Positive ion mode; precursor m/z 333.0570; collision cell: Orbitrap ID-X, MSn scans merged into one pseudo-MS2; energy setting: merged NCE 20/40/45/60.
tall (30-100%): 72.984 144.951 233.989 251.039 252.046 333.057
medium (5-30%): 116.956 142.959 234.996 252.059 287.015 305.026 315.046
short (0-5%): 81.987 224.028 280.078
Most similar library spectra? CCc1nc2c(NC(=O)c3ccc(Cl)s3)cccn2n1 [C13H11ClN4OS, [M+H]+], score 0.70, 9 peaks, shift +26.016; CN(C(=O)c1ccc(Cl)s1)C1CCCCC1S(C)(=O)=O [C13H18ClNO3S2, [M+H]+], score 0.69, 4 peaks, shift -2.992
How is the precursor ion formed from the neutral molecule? [M+H]+
Chemical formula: C15H13ClN4OS
Identify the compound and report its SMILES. O=C(Nc1cccn2c(C3CCC3)nnc12)c1ccc(Cl)s1
Which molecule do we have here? 5-CHLORO-N-{3-CYCLOBUTYL-[1,2,4]TRIAZOLO[4,3-A]PYRIDIN-8-YL}THIOPHENE-2-CARBOXAMIDE
